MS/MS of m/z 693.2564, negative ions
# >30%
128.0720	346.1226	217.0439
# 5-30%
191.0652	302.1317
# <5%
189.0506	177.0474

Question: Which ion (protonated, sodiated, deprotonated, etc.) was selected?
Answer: [2M-H]-
Question: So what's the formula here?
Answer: C17H21N3O3S
Question: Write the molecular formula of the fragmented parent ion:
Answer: C34H41N6O6S2-
Question: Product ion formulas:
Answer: 217.0439 C11H9N2OS-, 191.0652 C10H11N2S-, 128.0720 C6H10NO2-
Question: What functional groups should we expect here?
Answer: carboxylic acid; amide; nitrile; thioether; pyridine; piperidine
Question: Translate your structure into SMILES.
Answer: C(#N)c1c(SCC(=O)N2CCC(C(=O)O)CC2)nc(C)c(C)c1C
Question: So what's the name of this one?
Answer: 1-{2-[(3-cyano-4,5,6-trimethylpyridin-2-yl)sulfanyl]acetyl}piperidine-4-carboxylic acid
Question: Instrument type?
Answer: Bruker timsTOF Pro 2
Question: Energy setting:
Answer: 60 eV
Question: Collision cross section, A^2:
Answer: 245.6
